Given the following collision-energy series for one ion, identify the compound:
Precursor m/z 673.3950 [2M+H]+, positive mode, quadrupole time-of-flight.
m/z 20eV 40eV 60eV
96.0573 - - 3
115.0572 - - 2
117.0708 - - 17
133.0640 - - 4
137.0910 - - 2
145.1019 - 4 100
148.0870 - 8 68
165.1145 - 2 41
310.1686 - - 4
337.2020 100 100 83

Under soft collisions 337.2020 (C20H25N4O+) leads; under hard collisions 145.1019 (C11H13+) leads.
- Give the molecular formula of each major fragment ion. 337.2020 C20H25N4O+, 165.1145 C8H13N4+, 148.0870 C8H10N3+, 145.1019 C11H13+, 117.0708 C9H9+
- Molecular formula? C20H24N4O
- Deduced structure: Cc1ccccc1C1(C(=O)N2CCCC2c2ccc(N)nn2)CCC1
- Identified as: 6-{1-[1-(2-methylphenyl)cyclobutanecarbonyl]pyrrolidin-2-yl}pyridazin-3-amine
